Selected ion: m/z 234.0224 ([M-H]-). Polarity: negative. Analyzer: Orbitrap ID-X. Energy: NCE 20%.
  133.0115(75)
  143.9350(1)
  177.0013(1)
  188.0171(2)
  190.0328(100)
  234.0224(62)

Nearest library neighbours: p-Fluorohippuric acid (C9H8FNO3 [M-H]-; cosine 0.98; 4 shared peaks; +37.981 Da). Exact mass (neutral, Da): 235.0303. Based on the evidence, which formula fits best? C11H9NO3S. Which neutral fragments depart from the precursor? CO2 (carbon dioxide) to 190.0328. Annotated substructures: carboxylic acid, amide, benzene ring, thiophene. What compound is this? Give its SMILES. c1cc(C(=O)NCC(=O)O)cc2ccsc12.
